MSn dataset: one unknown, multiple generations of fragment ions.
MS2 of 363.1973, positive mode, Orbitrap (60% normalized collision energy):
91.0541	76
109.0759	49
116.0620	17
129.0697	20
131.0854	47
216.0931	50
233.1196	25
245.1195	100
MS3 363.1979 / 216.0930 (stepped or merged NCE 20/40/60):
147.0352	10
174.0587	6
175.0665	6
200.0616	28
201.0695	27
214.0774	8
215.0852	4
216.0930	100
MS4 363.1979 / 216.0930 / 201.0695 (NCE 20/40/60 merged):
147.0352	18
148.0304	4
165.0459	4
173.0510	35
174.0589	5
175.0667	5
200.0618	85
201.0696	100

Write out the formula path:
C22H24FN4+, minus C10H13N gives C12H11FN3+, minus CH3 gives C11H8FN3+
Adduct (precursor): [M+H]+. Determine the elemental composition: C22H23FN4. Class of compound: Organoheterocyclic compounds / Tetrahydroisoquinolines. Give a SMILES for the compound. Cc1nc(Nc2ccc(F)cc2)nc(N2CCc3ccccc3C2C)c1C. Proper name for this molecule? Revaprazan.
